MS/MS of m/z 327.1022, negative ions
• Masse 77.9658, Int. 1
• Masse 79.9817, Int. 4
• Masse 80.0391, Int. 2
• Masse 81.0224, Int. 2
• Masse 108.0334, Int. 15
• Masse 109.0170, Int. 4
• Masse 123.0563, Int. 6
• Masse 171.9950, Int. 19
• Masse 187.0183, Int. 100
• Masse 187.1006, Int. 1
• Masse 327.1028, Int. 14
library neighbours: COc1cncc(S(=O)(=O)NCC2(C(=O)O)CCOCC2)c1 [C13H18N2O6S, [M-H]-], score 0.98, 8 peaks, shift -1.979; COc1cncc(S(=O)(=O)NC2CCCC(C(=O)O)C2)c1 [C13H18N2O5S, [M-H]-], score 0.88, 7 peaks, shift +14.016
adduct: [M-H]-
neutral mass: 328.1093
formula: C14H20N2O5S
fragments: 187.0183 C6H7N2O3S-, 171.9950 C5H4N2O3S-, 79.9817 H2NO2S-
name: 2-[1-(5-methoxypyridine-3-sulfonamido)cyclohexyl]acetic acid
smiles: COc1cncc(S(=O)(=O)NC2(CC(=O)O)CCCCC2)c1
instrument: Bruker timsTOF Pro 2
collision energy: 20/40/60 eV combined
ccs: 169.3
